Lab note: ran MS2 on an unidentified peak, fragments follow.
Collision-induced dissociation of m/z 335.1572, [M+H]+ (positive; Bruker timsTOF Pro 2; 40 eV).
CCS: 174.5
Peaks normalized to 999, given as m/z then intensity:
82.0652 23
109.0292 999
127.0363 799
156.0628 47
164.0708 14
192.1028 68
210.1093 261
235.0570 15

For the [M+H]+ case the neutral comes to 335.1572 - 1.0073 = 334.1499 Da.
formula_candidates=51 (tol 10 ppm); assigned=C18H20F2N2O2; error=+1.9 ppm; rdbe=9
Key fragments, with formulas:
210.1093 C12H14F2N+, loss of C6H7NO2
192.1028 C11H14NO2+, loss of C7H7F2N
156.0628 C8H8F2N+, loss of C10H13NO2
127.0363 C7H5F2+, loss of C11H16N2O2
109.0292 C6H5O2+, loss of C12H16F2N2
Parts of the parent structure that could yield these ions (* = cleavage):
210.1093 *C1CCN(Cc2cccc(F)c2F)CC1
192.1028 *CCC(CC*)NC(=O)c1ccoc1C
127.0363 *Cc1cccc(F)c1F
109.0292 *C(=O)c1ccoc1C
The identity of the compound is Cc1occc1C(=O)NC1CCN(Cc2cccc(F)c2F)CC1, formula C18H20F2N2O2.
